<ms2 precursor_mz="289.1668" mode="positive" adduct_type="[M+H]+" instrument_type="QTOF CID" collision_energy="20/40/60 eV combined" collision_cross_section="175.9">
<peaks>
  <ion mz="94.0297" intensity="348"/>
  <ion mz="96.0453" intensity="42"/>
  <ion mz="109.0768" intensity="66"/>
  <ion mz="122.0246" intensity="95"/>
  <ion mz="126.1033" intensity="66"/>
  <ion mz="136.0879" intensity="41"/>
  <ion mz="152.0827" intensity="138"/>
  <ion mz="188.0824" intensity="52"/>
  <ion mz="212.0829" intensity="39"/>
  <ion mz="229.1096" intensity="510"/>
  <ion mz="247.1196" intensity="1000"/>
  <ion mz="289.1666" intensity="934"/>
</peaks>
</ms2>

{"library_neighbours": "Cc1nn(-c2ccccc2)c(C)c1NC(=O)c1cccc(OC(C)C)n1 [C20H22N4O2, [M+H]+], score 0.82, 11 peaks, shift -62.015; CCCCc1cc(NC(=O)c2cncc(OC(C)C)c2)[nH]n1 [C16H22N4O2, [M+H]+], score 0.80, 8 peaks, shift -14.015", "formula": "C15H20N4O2", "precursor_ion": "C15H21N4O2+", "fragments": "247.1196 C12H15N4O2+, 229.1096 C12H13N4O+, 152.0827 C7H10N3O+, 126.1033 C6H12N3+, 122.0246 C6H4NO2+, 109.0768 C6H9N2+, 96.0453 C5H6NO+, 94.0297 C5H4NO+", "smiles": "Cc1nn(C)c(C)c1NC(=O)c1cccc(OC(C)C)n1"}
